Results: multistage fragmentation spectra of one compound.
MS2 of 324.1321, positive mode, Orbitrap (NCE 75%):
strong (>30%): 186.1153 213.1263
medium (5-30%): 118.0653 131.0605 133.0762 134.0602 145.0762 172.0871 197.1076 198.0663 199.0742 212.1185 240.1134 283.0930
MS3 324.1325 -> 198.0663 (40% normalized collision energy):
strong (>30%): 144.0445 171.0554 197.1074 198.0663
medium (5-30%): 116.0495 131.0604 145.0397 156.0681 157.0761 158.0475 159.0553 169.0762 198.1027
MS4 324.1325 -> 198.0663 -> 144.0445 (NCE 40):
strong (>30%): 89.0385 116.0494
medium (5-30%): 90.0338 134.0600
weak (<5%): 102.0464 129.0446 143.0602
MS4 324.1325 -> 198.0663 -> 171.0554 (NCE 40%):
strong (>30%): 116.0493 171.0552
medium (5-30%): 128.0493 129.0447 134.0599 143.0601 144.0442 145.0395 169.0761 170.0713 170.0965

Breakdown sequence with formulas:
C16H17F3N3O+ -(C5H9F3)-> C11H8N3O+ -(C2H2N2)-> C9H6NO+
C16H17F3N3O+ -(C5H9F3)-> C11H8N3O+ -(CHN)-> C10H7N2O+
Adduct	[M+H]+
Formula	C16H16F3N3O
Smiles	C1CCc2nc(-c3cccc(NC(=O)CC(F)(F)F)c3)cn2C1
